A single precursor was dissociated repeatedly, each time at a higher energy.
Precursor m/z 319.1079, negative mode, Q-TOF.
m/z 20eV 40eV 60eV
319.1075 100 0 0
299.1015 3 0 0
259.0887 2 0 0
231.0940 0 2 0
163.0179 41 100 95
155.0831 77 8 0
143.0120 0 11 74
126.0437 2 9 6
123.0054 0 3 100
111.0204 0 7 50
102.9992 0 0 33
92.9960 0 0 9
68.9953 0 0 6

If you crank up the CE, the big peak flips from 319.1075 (C14H15F4N2O2-) to 123.0054 (C7HF2-).
Ion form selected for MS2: [M-H]-. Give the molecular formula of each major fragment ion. 163.0179 C7H3F4-, 155.0831 C7H11N2O2-, 123.0054 C7HF2-. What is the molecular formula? C14H16F4N2O2. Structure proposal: CCC(CC)(NC(=O)c1ccc(F)cc1C(F)(F)F)C(N)=O.
